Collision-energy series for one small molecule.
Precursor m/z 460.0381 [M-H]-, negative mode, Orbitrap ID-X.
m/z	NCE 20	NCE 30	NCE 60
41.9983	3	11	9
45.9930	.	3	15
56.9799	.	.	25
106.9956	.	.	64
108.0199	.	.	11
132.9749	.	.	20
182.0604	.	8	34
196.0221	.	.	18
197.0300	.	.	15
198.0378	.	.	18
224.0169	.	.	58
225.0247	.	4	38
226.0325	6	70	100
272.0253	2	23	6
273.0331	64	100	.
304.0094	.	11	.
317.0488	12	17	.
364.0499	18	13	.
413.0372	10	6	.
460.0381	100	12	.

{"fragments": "132.9749 C7HOS-, 108.0199 C4H2N3O-, 106.9956 C6H3S-, 45.9930 NO2-, 41.9983 CNO-", "formula": "C18H15N5O6S2", "class": "Benzenesulfonamides", "smiles": "COc1nccnc1NS(=O)(=O)c1ccc(NC(=O)C=Cc2ccc([N+](=O)[O-])s2)cc1", "name": "Necrosulfonamide"}
